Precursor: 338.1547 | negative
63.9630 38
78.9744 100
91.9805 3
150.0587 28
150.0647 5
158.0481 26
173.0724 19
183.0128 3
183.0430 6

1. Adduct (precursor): [M-H]-
2. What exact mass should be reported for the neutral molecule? 339.1617
3. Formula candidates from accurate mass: C16H25N3O3S (+0.9 ppm), C10H26N7O2PS (+4.0 ppm), C15H28Cl2FN3 (-7.2 ppm); 40 CHNOPSFCl formulas within 10 ppm
4. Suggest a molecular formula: C16H25N3O3S
5. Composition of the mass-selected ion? C16H24N3O3S-
6. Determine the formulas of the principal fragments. 173.0724 C10H9N2O-, 158.0481 C9H6N2O-, 150.0587 C5H12NO2S-, 78.9744 HNO2S-, 63.9630 O2S-
7. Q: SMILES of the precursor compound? CN1C(=O)CC(CNS(=O)(=O)CC(C)(C)C)C1c1cccnc1
8. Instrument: Bruker timsTOF Pro 2
9. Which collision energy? 60 eV
10. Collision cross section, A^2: 183.2
